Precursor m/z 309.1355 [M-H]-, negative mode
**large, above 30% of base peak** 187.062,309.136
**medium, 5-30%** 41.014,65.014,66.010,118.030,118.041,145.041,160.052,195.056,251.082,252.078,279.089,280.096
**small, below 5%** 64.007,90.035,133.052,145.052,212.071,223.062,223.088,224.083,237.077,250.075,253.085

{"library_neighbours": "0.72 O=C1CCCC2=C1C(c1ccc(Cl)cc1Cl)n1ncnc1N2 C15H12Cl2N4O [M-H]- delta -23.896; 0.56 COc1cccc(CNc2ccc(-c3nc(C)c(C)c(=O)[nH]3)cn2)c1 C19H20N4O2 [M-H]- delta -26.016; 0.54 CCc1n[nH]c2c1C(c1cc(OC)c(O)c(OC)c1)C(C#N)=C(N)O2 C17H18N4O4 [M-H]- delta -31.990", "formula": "C17H18N4O2", "precursor_ion": "C17H17N4O2-", "smiles": "CCOc1ccc(C2C3=C(CCCC3=O)Nc3ncnn32)cc1", "instrument": "Orbitrap ID-X, MSn scans merged into one pseudo-MS2", "collision_energy": "merged NCE 20/40/45/60"}
